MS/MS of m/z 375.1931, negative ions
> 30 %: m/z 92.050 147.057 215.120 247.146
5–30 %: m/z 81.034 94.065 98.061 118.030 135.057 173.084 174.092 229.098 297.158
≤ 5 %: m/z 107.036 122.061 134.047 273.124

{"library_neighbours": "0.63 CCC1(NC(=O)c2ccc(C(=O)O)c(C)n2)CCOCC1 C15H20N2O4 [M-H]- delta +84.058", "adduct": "[M+HCOO]-", "formula": "C19H26N2O3", "fragments": "247.146 C14H19N2O2-, 215.120 C13H15N2O-, 92.050 C6H6N-", "smiles": "COC(C)(CNC(=O)c1cccc(NC(=O)C2CC2C)c1)C1CC1", "instrument": "Bruker timsTOF Pro 2", "collision_energy": "60 eV", "ccs": "196.9"}
